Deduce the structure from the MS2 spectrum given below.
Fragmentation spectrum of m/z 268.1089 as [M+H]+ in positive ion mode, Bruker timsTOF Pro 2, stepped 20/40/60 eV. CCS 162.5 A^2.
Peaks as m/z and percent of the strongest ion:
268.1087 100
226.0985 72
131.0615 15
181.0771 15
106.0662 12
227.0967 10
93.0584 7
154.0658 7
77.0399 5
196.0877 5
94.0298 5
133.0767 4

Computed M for [M+H]+: 268.1089 - 1.0073 = 267.1016
For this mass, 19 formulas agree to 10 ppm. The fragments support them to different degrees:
C13H18NO3P -3.0 ppm, 87%
C15H13N3O2 +3.2 ppm, 100%
C14H18ClNO2 -3.7 ppm, 87%
C10H14ClN7 +6.4 ppm, 83%
C8H10FN9O +8.9 ppm, 94%
The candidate C15H13N3O2 wins on explained fragment intensity; error +3.2 ppm, RDBE 11.
Fragment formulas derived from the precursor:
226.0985 C13H12N3O+, loss of ketene (C2H2O)
196.0877 C12H10N3+, loss of C3H4O2
181.0771 C12H9N2+, loss of C3H5NO2
77.0399 C6H5+, loss of C9H9N3O2; phenyl
Fragment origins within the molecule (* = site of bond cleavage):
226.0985 *Nc1cc(-c2ccoc2)nn1-c1ccccc1
77.0399 *c1ccccc1
It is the C15H13N3O2 compound drawn as CC(=O)Nc1cc(-c2ccoc2)nn1-c1ccccc1.
